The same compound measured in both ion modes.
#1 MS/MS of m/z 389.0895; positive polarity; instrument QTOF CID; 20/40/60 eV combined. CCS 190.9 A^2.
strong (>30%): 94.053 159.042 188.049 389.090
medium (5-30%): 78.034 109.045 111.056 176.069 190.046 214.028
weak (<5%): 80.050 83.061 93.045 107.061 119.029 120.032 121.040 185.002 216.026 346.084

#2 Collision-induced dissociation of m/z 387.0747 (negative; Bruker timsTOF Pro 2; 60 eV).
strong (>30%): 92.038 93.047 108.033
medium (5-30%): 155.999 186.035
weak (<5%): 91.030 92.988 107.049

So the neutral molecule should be 388.0822 from 389.0895 as [M+H]+; 388.0820 from 387.0747 as [M-H]-.
FORMULA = C15H15F3N4O3S
FRAGMENTS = from the [M+H]+ precursor, 176.069 C8H9F3N+, 159.042 C8H6F3+, 109.045 C7H6F+, 94.053 C5H6N2+, 78.034 C5H4N+
SMILES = CNS(=O)(=O)c1ccc(NC(=O)NCc2cccc(C(F)(F)F)c2)nc1
